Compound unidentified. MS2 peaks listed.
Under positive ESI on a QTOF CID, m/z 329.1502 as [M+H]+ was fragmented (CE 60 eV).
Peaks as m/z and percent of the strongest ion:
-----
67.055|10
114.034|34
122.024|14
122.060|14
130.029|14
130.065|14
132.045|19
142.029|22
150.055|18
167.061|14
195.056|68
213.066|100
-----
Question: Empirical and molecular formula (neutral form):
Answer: C18H20N2O4
Question: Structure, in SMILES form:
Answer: CCN(C(=O)c1coc(C2CCC2)n1)c1ccccc1C(=O)OC
